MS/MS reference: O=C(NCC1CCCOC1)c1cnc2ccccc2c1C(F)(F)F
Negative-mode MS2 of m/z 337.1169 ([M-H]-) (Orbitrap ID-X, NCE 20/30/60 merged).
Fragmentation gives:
MAJOR	196.0380 [C10H5F3N-]
MODERATE	176.0312 [C10H4F2N-],214.0487
MINOR	68.9953 [CF3-],240.0281,337.1187
